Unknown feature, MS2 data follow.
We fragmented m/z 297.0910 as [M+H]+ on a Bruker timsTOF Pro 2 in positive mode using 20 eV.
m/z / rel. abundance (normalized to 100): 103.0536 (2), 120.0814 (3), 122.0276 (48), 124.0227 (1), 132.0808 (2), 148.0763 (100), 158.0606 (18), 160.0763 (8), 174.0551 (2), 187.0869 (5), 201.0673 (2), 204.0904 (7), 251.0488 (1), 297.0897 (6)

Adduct [M+H]+ -> M = 297.0910 - 1.0073 = 296.0837 Da
Formula: C13H16N2O4S, +2.2 ppm, RDBE 7 (one of 48 candidates at 10 ppm).
How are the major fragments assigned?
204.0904 C11H12N2O2+, loss of C2H5O2S
187.0869 C11H11N2O+, loss of C2H6O3S
160.0763 C10H10NO+, loss of C3H7NO3S
158.0606 C10H8NO+, loss of C3H9NO3S
148.0763 C9H10NO+, loss of C4H7NO3S
122.0276 C3H8NO2S+, loss of C10H9NO2
120.0814 C8H10N+, loss of C5H7NO4S
Here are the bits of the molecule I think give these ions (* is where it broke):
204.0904 *NCC(=O)Nc1cccc(OCC#C)c1
148.0763 *Nc1cccc(OCC#C)c1
122.0276 *CNS(=O)(=O)CC
Best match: 2-ethanesulfonamido-N-[3-(prop-2-yn-1-yloxy)phenyl]acetamide (C13H16N2O4S), SMILES C#CCOc1cccc(NC(=O)CNS(=O)(=O)CC)c1
